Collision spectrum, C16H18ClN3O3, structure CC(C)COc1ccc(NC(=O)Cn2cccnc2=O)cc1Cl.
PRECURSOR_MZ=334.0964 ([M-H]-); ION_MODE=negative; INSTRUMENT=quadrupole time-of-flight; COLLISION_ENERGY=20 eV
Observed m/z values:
INTENSE, 30-100%	109.041 [C5H5N2O-] 277.026 [C12H8ClN3O3-] 334.096 [C16H17ClN3O3-]
MODERATE, 5-30%	167.986 [C7H3ClNO2-]
FAINT, 0-5%	82.030
CCS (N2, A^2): 186.4
